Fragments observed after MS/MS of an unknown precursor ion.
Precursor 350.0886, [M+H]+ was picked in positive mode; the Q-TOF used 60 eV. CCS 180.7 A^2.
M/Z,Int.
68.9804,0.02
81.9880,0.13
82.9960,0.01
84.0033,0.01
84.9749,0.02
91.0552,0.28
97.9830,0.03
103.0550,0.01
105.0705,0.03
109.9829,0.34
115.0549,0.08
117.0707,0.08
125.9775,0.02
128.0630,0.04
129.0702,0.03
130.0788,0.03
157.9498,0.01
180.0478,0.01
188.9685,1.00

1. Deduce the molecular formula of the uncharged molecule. C17H19NO3S2
2. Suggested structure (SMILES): c1ccccc1CC1CCN(C(=O)c2csc(S(C)(=O)=O)c2)C1
